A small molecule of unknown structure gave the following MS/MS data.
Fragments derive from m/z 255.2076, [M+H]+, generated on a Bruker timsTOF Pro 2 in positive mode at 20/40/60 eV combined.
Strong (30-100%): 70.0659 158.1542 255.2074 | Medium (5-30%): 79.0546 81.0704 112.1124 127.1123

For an [M+H]+ ion, the uncharged species has mass 255.2076 - 1.0073 = 254.2003 Da.
Neutral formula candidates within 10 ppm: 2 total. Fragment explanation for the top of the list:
C14H26N2O2 +3.5 ppm, 100%
C7H23FN8O +9.6 ppm, 0%
Chosen: C14H26N2O2. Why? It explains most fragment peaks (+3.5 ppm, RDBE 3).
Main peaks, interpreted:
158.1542 C9H20NO+, loss of C5H7NO
127.1123 C8H15O+, loss of C6H12N2O
112.1124 C7H14N+, loss of C7H13NO2
81.0704 C6H9+, loss of C8H18N2O2
70.0659 C4H8N+, loss of C10H19NO2; pyrrolinium (proline/pyrrolidine immonium)
Suggested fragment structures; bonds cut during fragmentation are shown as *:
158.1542 *N(C)C1CC(OCC)C1(C)C
127.1123 *C1CC(OCC)C1(C)C
112.1124 *C1CC(N(*)C)C1(C)C
81.0704 *C1CC(*)C1(C)C
The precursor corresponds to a C14H26N2O2 species with structure CCOC1CC(N(C)C(=O)C2CCCN2)C1(C)C.
